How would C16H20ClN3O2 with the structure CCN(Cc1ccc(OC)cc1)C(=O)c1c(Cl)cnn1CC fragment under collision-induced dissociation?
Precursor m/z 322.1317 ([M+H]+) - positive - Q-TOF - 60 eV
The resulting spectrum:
productMz: 77.039 | intensity: 23
productMz: 78.046 | intensity: 19
productMz: 91.055 | intensity: 22
productMz: 106.042 | intensity: 5
productMz: 115.007 | intensity: 3
productMz: 121.065 | intensity: 100
productMz: 128.986 | intensity: 8
Ion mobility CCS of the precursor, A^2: 169.3
